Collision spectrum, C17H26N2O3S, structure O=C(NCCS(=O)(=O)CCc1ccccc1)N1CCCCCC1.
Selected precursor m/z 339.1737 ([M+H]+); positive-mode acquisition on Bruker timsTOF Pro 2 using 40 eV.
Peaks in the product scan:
70.0661	5
81.0709	5
83.0864	37
84.0817	3
98.0970	37
100.1127	6
105.0704	2
126.0919	100
